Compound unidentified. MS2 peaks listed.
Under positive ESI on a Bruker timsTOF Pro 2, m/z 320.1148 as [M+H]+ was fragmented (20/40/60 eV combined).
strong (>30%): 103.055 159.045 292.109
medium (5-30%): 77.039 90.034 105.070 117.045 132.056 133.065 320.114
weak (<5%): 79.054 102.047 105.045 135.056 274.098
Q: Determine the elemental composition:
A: C17H13N5O2
Q: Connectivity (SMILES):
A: c1c(C(=O)Nc2cccc(-c3nnn[nH]3)c2)oc2c(C)cccc12
